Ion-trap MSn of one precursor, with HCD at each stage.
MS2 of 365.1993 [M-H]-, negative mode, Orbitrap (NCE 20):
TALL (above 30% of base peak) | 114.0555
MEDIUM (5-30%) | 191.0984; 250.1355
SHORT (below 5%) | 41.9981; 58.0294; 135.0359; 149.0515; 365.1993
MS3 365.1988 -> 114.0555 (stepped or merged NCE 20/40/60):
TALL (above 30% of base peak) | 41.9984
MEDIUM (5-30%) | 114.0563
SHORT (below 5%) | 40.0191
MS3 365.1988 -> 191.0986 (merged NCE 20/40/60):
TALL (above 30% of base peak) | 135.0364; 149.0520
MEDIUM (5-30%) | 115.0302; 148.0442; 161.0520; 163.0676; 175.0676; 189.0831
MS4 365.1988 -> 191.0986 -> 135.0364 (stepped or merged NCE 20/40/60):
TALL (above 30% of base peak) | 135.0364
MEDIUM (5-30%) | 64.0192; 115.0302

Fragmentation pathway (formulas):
C18H26FN4O3- -(C13H18FN3O)-> C5H8NO2-
C18H26FN4O3- -(C7H14N2O3)-> C11H12FN2- -(C4H8)-> C7H4FN2-
Give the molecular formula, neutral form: C18H27FN4O3. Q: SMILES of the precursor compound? CC(=O)N1CCCN(c2ccc(F)cc2NC(=O)NC(C)(C)CO)CC1.
